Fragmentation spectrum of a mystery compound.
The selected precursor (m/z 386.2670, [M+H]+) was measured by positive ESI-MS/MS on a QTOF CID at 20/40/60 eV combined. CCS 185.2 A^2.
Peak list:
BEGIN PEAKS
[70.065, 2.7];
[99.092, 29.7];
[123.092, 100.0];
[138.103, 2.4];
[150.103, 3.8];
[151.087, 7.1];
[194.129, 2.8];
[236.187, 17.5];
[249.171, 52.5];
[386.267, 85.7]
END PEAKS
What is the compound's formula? C20H31N7O. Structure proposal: Cc1nn(C)c(C)c1CC(=O)N1CCN(Cc2nnc3n2CCCCC3)CC1.
